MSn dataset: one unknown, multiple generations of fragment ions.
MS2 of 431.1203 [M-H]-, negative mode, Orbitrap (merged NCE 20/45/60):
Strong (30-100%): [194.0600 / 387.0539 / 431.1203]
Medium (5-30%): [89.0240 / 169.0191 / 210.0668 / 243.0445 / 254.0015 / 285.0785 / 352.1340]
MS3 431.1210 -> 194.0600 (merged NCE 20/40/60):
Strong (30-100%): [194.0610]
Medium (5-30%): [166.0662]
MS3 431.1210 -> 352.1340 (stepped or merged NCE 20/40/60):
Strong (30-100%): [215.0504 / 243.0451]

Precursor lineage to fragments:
C22H24ClN2O3S- -(CH3O2S)-> C21H21ClN2O-
{"formula": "C22H25ClN2O3S", "smiles": "CS(=O)(=O)N(Cc1ccccc1Cl)c1ccc(C(=O)NC2CC3CCC2C3)cc1"}
